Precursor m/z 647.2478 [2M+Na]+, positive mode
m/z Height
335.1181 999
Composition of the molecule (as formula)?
C15H18F2N2O3
Which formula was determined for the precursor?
C30H36F4N4NaO6+
MS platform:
Bruker timsTOF Pro 2
CE:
stepped 20/40/60 eV
Collision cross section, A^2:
233.3
